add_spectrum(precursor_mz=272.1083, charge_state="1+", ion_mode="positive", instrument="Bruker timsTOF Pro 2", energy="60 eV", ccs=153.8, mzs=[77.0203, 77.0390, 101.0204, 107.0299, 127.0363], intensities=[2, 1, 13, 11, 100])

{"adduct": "[M+H]+", "neutral_mass": "271.1020", "precursor_ion": "C13H16F2NO3+", "fragments": "127.0363 C7H5F2+", "formula": "C13H15F2NO3", "rdbe": "6", "groups": "carboxylic acid; amide; benzene ring; aryl fluoride", "smiles": "CCC(=O)N(CCC(=O)O)Cc1cccc(F)c1F"}
